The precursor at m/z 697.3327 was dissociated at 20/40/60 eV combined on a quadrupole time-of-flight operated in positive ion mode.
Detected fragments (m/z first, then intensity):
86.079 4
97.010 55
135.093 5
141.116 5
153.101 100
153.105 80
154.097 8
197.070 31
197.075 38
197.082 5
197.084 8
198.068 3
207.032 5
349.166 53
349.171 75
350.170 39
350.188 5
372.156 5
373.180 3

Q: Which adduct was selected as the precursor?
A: [2M+H]+
Q: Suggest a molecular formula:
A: C17H24N4O2S
Q: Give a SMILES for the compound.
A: CC(NCC1CCOC1c1cnn(C)c1)C(=O)NCc1cccs1
Q: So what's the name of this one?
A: 2-({[2-(1-methyl-1H-pyrazol-4-yl)oxolan-3-yl]methyl}amino)-N-[(thiophen-2-yl)methyl]propanamide
